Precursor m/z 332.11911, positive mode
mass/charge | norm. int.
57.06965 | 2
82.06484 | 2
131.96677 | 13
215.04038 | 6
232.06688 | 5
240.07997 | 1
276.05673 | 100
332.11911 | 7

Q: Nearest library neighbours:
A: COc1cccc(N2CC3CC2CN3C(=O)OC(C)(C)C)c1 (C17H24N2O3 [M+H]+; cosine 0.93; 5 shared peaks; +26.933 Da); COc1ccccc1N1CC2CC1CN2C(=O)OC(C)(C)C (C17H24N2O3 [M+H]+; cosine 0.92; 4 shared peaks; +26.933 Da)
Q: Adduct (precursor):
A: [M+H]+
Q: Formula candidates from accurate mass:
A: C14H22ClN3O2S (-0.9 ppm), C9H19F2N5O4S (-2.3 ppm), C17H15F2N3O2 (-4.2 ppm); 30 CHNOPSFCl formulas within 5 ppm
Q: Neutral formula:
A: C14H22ClN3O2S
Q: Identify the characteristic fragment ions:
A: 57.06965 = butyl cation
Q: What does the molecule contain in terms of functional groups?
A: tertiary amine, carbamate, piperidine, thiazole, aryl chloride
Q: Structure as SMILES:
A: c1(CN2CCC(NC(=O)OC(C)(C)C)CC2)cnc(Cl)s1
Q: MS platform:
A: Orbitrap ID-X
Q: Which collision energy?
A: NCE 20
